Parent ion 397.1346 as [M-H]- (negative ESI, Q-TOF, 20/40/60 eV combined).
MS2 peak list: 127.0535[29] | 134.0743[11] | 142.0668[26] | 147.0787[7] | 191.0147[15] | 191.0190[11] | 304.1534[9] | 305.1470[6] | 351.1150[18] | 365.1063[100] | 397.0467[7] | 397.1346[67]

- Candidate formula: C20H22N4O3S
- Does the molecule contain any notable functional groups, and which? methoxy; sulfonamide; benzene ring; pyrrolidine
- SMILES: COC1CC(c2nc(C3CC3)n[nH]2)N(S(=O)(=O)c2cccc3ccccc23)C1
- What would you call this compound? 3-cyclopropyl-5-[(2S,4R)-4-methoxy-1-(naphthalene-1-sulfonyl)pyrrolidin-2-yl]-1H-1,2,4-triazole
